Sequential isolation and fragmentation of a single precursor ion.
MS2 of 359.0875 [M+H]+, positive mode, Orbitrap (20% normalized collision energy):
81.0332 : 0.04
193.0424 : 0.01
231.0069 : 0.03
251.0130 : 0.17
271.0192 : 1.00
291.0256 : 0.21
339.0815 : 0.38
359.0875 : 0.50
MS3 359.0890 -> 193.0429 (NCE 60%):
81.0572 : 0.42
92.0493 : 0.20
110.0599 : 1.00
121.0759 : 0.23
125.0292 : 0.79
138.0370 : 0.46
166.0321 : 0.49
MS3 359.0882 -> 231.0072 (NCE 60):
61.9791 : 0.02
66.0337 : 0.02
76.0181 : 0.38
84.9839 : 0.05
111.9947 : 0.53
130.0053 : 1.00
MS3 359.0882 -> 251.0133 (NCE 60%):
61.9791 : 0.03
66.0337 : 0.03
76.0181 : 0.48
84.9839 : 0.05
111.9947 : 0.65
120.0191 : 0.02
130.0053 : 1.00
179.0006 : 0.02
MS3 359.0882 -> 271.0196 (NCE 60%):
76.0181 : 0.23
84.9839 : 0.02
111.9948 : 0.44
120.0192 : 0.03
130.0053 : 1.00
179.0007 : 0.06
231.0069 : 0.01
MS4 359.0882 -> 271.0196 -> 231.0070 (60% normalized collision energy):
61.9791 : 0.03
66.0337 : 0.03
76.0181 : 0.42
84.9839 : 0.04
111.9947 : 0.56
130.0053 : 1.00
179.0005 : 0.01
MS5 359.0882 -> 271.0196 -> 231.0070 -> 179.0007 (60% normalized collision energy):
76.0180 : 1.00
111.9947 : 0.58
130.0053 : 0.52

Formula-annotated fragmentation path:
C15H15ClF3N4O+ -(C5H11F3)-> C10H4ClN4O+
C15H15ClF3N4O+ -(C5H10F2)-> C10H5ClFN4O+
C15H15ClF3N4O+ -(C5H9F)-> C10H6ClF2N4O+ -(F2H2)-> C10H4ClN4O+ -(C2N2)-> C8H4ClN2O+
Molecular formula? C15H14ClF3N4O. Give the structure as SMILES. O=C(NC1CCCC1)c1cnn(-c2ncccc2Cl)c1C(F)(F)F.
